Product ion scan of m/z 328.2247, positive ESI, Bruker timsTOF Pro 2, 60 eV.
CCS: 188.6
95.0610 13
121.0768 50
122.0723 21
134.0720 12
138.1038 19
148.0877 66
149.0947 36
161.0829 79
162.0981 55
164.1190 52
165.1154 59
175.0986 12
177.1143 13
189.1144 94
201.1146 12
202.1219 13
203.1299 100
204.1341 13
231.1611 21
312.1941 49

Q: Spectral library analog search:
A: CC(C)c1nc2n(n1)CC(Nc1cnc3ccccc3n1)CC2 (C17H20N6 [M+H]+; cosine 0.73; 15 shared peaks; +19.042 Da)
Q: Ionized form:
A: [M+H]+
Q: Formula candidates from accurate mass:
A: C17H25N7 (+0.9 ppm), C16H30ClN5 (-4.7 ppm), C11H30ClN7O2 (+7.6 ppm), C17H30FN3S (+9.1 ppm), C14H29N7S (-9.4 ppm); 18 CHNOPSFCl formulas within 10 ppm
Q: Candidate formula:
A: C17H25N7
Q: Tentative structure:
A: CC(C)c1nc2n(n1)CC(Nc1cc(N3CCCC3)ncn1)CC2
